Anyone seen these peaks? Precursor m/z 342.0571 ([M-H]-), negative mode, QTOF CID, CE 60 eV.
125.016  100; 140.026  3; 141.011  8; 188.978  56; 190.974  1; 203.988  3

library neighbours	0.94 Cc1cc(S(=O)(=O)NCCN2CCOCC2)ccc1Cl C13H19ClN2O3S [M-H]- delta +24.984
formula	C15H18ClNO4S
groups	carboxylic acid, sulfonamide, benzene ring, pyrrolidine, aryl chloride
smiles	Cc1cc(S(=O)(=O)N2CC(C(=O)O)C(C3CC3)C2)ccc1Cl
